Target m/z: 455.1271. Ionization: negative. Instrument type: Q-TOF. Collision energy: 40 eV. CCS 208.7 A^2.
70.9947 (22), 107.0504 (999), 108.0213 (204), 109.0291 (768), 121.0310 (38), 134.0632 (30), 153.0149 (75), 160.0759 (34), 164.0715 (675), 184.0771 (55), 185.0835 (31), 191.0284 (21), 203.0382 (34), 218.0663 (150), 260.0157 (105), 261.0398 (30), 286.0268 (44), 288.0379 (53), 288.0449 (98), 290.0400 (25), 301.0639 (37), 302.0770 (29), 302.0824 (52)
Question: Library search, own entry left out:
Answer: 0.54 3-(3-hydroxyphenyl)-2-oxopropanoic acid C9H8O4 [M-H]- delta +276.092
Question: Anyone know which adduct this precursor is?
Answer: [M+HCOO]-
Question: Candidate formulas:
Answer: C22H22N2O4S (-2.8 ppm), C17H19F5N2O4 (+5.8 ppm), C18H28Cl2O6 (+6.3 ppm), C10H16F6N8O3 (+9.6 ppm), C15H20Cl2N10 (+9.6 ppm); 205 CHNOPSFCl formulas within 10 ppm
Question: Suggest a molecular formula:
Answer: C22H22N2O4S
Question: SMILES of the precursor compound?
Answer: Cc1ccc(OCc2nc(CC(=O)NCC3COc4ccccc4O3)cs2)cc1
